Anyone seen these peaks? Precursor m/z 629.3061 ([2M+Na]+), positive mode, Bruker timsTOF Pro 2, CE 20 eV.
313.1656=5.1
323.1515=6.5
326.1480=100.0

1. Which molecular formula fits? C16H21N3O3
